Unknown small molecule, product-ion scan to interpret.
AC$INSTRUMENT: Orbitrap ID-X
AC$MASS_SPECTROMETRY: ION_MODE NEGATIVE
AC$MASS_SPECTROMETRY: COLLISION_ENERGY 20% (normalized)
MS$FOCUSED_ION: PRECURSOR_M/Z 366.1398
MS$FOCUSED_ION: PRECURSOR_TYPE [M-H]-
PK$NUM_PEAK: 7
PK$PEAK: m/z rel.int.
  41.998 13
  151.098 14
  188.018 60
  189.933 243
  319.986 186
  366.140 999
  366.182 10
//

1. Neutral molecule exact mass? 367.1478
2. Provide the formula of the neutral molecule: C16H22FN5O2S
3. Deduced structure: Cc1nc(NCCNS(=O)(=O)c2cc(F)ccc2C)cc(N(C)C)n1
